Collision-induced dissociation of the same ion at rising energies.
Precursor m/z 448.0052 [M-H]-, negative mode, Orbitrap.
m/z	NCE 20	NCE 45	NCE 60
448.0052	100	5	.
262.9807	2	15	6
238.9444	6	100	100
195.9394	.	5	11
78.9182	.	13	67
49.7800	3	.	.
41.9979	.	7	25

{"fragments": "41.9979 CNO-", "formula": "C19H17BrClN3O3", "smiles": "O=C(CCCn1c(=O)[nH]c2ccc(Br)cc2c1=O)NCc1cccc(Cl)c1"}
